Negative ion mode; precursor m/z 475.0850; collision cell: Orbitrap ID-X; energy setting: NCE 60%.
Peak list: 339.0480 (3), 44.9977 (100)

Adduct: [M+HCOO]-
Formula: C20H19ClN4O3S
Smiles: COC(=O)CC1N=C(c2ccc(Cl)cc2)c2c(sc(CO)c2C)-n2c(C)nnc21
